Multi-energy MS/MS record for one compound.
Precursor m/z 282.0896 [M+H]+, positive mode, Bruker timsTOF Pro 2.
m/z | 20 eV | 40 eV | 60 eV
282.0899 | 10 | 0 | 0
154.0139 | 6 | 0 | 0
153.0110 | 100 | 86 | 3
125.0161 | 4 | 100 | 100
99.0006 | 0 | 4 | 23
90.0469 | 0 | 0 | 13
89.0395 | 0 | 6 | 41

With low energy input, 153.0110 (C8H6ClO+) is the prominent product ion; with high energy input, 125.0161 (C7H6Cl+) is.
Suggest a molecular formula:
C14H16ClNO3
Structure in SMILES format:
Cc1c(Cl)cccc1C(=O)N(CC(=O)O)CC1CC1
